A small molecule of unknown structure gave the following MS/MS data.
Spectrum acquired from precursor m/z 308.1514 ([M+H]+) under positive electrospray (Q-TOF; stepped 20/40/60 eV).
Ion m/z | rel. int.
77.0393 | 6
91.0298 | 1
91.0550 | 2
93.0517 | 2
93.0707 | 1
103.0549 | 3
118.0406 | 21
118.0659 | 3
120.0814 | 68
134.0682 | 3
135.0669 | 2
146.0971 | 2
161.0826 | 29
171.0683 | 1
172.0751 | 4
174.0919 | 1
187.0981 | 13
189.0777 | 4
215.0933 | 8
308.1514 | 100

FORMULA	C17H17N5O
SMILES	CC1CC(Nc2ncnc3[nH]ccc23)C(=O)N1c1ccccc1
